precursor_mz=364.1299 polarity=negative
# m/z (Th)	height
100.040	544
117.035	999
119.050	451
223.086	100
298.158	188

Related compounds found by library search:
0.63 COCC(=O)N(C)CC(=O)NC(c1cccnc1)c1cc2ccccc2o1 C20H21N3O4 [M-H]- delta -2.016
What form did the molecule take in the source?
[M-H]-
Formula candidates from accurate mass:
C20H19N3O4 (-1.0 ppm), C10H25FN3O8P (+2.3 ppm), C20H25ClFNS (-2.3 ppm), C8H16F5N9O2 (+6.7 ppm), C17H29Cl2NOS (+6.8 ppm); 87 CHNOPSFCl formulas within 10 ppm
Elemental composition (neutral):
C20H19N3O4
Fragment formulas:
223.086 C14H11N2O-; 119.050 C8H7O-; 117.035 C8H5O-; 100.040 C4H6NO2-
Proposed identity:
N-[(1-benzofuran-2-yl)(pyridin-3-yl)methyl]-2-(3-oxomorpholin-4-yl)acetamide
Proposed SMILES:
O=C(CN1CCOCC1=O)NC(c1cccnc1)c1cc2ccccc2o1
Instrument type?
Bruker timsTOF Pro 2
Energy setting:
60 eV
Collision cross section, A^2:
191.7
